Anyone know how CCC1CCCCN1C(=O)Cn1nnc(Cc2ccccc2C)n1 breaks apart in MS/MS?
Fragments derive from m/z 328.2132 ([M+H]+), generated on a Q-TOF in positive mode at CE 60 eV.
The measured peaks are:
67.0558 (2.4); 70.0658 (2.3); 77.0395 (4.5); 82.0663 (4.3); 84.0819 (31.8); 93.0713 (4.5); 95.0865 (34.6); 97.0894 (3.7); 98.0976 (12.0); 103.0551 (11.4); 105.0710 (6.2); 110.0971 (2.5); 112.1131 (100.0); 126.1286 (17.3); 130.0660 (3.5).
